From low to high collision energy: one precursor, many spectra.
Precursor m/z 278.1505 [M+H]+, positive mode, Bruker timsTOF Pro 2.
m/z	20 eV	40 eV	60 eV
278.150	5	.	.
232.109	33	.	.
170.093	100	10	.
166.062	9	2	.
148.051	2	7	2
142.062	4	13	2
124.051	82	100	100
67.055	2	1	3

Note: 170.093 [C7H12N3O2+] is the top peak at low CE, replaced by 124.051 [C5H6N3O+] once the energy is high.
- Which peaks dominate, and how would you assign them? 232.109 C12H14N3O2+, 170.093 C7H12N3O2+, 142.062 C5H8N3O2+, 124.051 C5H6N3O+
- Elemental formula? C14H19N3O3
- Structure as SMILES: CCOC(=O)c1cn(C)nc1NC(=O)CC1C=CCC1
